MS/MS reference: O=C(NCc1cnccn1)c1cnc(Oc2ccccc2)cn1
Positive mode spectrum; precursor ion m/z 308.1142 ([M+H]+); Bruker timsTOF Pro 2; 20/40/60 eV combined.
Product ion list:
strong (>30%): 199.0507 [C11H7N2O2+] 290.1045 [C16H12N5O+] 144.0450 171.0559 [C10H7N2O+] 308.1150 [C16H14N5O2+] 116.0501 77.0394 [C6H5+] 89.0392
medium (5-30%): 93.0455 [C5H5N2+] 217.0615
weak (<5%): 66.0346 189.0665
CCS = 177.4
